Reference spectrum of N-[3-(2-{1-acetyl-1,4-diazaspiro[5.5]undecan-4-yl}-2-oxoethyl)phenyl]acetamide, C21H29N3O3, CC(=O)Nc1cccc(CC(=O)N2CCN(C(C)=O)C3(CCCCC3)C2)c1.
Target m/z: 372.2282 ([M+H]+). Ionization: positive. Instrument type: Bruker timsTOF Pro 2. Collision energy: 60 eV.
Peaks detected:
mz | 86.061 | 106.066 | 148.077 | 175.088 | 133.077 | 177.103 | 95.086 | 77.039 | 219.114 | 110.098 | 134.060 | 93.070 | 79.055 | 85.076 | 312.207 | 138.129
Relative intensity | 999 | 923 | 899 | 418 | 317 | 234 | 210 | 181 | 124 | 96 | 93 | 91 | 91 | 75 | 74 | 64
ann | C4H8NO+ | C7H8N+ | C9H10NO+ | C10H11N2O+ | C8H9N2+ | C10H13N2O+ | C7H11+ | C6H5+ | C12H15N2O2+ | C7H12N+ | C8H8NO+ | C7H9+ | C6H7+ | C4H9N2+ | C19H26N3O+ | C9H16N+
CCS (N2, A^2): 181.1
